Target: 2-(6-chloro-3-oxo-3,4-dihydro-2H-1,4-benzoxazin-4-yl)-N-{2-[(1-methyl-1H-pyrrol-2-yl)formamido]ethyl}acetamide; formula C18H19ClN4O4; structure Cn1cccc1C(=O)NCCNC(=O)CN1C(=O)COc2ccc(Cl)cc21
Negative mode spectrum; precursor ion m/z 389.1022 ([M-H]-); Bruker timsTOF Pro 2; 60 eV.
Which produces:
Large (30-100%): 154.0063 [C7H5ClNO-] 151.9918 [C7H3ClNO-] 150.0107 [C8H5ClN-]
Medium (5-30%): 182.0003 [C8H5ClNO2-] 177.0681 149.0736
